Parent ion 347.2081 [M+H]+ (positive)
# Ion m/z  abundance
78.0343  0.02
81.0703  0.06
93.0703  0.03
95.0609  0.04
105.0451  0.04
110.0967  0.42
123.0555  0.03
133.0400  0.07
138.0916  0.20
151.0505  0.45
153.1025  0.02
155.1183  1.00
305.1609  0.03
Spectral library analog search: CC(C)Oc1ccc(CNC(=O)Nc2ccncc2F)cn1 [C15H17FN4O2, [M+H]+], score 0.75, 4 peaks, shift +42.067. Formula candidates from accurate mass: C18H26N4O3 (+1.0 ppm), C11H23FN10O2 (+5.4 ppm), C18H29ClF2N2 (+6.0 ppm), C14H22N10O (+8.7 ppm); 27 CHNOPSFCl formulas within 10 ppm. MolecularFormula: C18H26N4O3. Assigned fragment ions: 155.1183 C8H15N2O+, 151.0505 C7H7N2O2+, 138.0916 C8H12NO+, 133.0400 C7H5N2O+, 110.0967 C7H12N+, 105.0451 C6H5N2+, 95.0609 C5H7N2+, 81.0703 C6H9+. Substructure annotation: amide, urea, pyridine, pyrrolidine. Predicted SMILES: C(=O)(Nc1cc(C)cnc1OC(C)C)N1CC2CCCC2(C(N)=O)C1. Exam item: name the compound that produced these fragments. rac-(3aR,6aR)-N2-[5-methyl-2-(propan-2-yloxy)pyridin-3-yl]-octahydrocyclopenta[c]pyrrole-2,3a-dicarboxamide. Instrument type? Bruker timsTOF Pro 2. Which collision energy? stepped 20/40/60 eV. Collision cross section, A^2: 185.6.
